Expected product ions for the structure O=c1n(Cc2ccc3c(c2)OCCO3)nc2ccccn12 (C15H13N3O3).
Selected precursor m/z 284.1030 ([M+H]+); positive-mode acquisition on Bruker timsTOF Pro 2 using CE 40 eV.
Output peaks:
[77.038:8] C6H5+; [91.055:4] C7H7+; [105.033:8] C7H5O+; [121.065:17] C8H9O+; [123.041:2]; [123.045:14] C7H7O2+; [148.051:2] C7H6N3O+; [149.060:100] C9H9O2+
